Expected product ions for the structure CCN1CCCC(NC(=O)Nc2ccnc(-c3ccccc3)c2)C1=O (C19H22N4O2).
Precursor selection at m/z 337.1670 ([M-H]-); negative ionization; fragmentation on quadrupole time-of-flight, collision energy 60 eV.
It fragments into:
Ion m/z	intensity	Ion
169.0777	100	C11H9N2-
142.0669	7
101.0401	8
Collision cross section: 191.6
